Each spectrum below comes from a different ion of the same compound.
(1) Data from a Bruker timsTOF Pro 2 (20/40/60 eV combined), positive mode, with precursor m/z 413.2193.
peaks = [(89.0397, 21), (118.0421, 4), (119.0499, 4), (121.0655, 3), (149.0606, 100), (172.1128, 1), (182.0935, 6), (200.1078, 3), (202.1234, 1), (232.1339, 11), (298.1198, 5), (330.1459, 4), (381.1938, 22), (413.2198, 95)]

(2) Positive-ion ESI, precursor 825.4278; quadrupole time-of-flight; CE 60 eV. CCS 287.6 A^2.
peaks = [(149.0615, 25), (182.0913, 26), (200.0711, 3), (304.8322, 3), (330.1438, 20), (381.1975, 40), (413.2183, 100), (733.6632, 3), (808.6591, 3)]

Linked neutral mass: 412.2120 from 413.2193 as [M+H]+; 412.2103 from 825.4278 as [2M+H]+
formula: C22H28N4O4
fragments: from the [M+H]+ precursor, 381.1938 C21H25N4O3+; 232.1339 C14H18NO2+; 182.0935 C8H12N3O2+; 149.0606 C9H9O2+; 89.0397 C7H5+
smiles: c1(COC)ccc(C(=O)N2CCCC(n3ncc(N4CCOCC4)cc3=O)C2)cc1
